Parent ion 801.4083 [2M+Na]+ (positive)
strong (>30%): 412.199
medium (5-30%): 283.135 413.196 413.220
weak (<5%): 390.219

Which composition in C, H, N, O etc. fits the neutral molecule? C24H27N3O2
Which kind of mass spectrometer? Bruker timsTOF Pro 2
Energy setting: stepped 20/40/60 eV
CCS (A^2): 279.5
